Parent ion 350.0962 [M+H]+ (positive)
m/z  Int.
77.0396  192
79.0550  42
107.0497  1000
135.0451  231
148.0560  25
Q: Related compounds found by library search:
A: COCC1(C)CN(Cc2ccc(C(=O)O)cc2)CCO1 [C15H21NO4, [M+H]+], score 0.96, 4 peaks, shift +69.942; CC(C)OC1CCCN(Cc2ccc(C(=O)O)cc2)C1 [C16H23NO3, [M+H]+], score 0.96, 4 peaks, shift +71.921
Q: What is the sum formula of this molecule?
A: C18H17ClFNO3
Q: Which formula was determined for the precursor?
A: C18H18ClFNO3+
Q: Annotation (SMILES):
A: O=C(O)c1ccc(CN2CCOC(c3ccc(F)c(Cl)c3)C2)cc1
Q: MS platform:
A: Bruker timsTOF Pro 2
Q: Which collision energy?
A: 60 eV
Q: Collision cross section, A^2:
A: 187.7
